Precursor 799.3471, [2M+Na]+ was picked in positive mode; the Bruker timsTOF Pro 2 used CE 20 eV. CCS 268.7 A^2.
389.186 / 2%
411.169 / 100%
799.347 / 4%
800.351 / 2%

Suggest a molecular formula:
C24H24N2O3
Calc. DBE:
14
